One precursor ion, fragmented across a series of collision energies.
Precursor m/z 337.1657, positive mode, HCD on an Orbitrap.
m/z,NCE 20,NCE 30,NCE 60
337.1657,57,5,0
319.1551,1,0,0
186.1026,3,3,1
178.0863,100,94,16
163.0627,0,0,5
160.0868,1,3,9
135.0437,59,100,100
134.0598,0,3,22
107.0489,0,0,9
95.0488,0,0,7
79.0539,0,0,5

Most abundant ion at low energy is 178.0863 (C10H12NO2+); at high energy it is 135.0437 (C8H7O2+).
1. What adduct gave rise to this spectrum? [M+H]+
2. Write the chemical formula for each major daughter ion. 178.0863 C10H12NO2+, 135.0437 C8H7O2+, 134.0598 C8H8NO+
3. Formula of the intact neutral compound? C19H20N4O2
4. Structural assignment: COc1ccccc1C(=O)NCCn1nc(-c2cccnc2)cc1C
